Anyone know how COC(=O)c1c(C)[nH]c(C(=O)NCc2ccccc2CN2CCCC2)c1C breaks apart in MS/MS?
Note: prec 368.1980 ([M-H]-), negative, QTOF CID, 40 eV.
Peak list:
93.0577,177  137.0481,147 [C7H7NO2-]
149.0481,116 [C8H7NO2-]  151.0630,621 [C8H9NO2-]
152.0709,817 [C8H10NO2-]  179.0583,191 [C9H9NO3-]
195.0773,577 [C9H11N2O3-]  368.1970,999 [C21H26N3O3-]
CCS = 206.5
